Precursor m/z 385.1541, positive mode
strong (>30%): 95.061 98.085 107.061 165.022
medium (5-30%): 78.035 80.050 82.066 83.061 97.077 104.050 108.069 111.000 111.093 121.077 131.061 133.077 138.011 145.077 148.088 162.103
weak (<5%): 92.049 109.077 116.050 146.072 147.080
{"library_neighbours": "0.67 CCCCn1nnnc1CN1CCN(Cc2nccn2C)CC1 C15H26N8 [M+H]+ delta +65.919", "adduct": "[M+H]+", "formula": "C19H21ClN6O", "smiles": "Nc1cc(CN2CCN(Cc3nc(-c4ccc(Cl)cc4)no3)CC2)ccn1", "instrument": "Bruker timsTOF Pro 2", "collision_energy": "60 eV", "ccs": "199.2"}
